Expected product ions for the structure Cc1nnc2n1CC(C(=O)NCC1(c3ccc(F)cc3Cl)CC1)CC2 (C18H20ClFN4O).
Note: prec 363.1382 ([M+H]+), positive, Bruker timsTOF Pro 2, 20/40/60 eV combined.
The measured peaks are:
110.0718 5 (C5H8N3+),
120.0373 3 (C8H5F+),
124.0875 2 (C6H10N3+),
127.0548 2,
133.0454 3 (C9H6F+),
136.0874 12 (C7H10N3+),
143.0064 13 (C7H5ClF+),
146.0532 2 (C10H7F+),
147.0610 12 (C10H8F+),
148.0687 18 (C10H9F+),
152.0826 3 (C7H10N3O+),
155.0064 12 (C8H5ClF+),
164.0824 3 (C8H10N3O+),
181.1091 4 (C8H13N4O+),
183.0378 13 (C10H9ClF+),
200.0644 2 (C10H12ClFN+),
363.1396 100 (C18H21ClFN4O+)
